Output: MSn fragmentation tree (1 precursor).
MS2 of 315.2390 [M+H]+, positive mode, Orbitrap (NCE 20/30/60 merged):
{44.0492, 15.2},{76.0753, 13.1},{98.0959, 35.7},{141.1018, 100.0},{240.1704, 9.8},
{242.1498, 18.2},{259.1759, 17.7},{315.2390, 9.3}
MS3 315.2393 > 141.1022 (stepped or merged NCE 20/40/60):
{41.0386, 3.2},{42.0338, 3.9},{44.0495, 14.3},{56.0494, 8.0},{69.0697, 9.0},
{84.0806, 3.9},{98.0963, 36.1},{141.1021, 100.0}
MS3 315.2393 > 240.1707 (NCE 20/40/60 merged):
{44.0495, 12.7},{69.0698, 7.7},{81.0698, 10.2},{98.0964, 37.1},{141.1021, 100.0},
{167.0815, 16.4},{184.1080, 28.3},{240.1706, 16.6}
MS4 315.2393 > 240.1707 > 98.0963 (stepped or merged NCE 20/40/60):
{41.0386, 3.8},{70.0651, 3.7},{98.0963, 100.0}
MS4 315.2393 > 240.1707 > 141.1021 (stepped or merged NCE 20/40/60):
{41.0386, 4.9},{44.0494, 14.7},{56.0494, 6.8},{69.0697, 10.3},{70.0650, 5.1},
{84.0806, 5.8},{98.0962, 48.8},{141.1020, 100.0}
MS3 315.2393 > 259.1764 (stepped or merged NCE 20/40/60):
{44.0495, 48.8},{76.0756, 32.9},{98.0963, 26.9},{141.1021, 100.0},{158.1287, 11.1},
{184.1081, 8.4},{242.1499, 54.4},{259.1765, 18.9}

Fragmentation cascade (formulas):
C15H31N4O3+ -(C8H18N2O2)-> C7H13N2O+
C15H31N4O3+ -(C3H9NO)-> C12H22N3O2+ -(C6H10N2O2)-> C6H12N+
C15H31N4O3+ -(C3H9NO)-> C12H22N3O2+ -(C5H9NO)-> C7H13N2O+
C15H31N4O3+ -(C4H8)-> C11H23N4O3+
Candidate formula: C15H30N4O3. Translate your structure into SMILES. COCCNC(=O)NCC1CCN(C(=O)NC(C)(C)C)CC1.
